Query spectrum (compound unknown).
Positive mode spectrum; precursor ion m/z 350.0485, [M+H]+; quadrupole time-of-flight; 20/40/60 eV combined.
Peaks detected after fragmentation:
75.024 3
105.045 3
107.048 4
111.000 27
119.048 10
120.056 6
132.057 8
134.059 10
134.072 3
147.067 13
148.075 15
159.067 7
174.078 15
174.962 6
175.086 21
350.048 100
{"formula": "C14H12ClN5O2S", "groups": "aniline nitrogen, sulfonamide, benzene ring, pyrazole, pyrimidine, aryl chloride", "smiles": "Cn1cc(-c2ccnc(NS(=O)(=O)c3ccc(Cl)cc3)n2)cn1"}
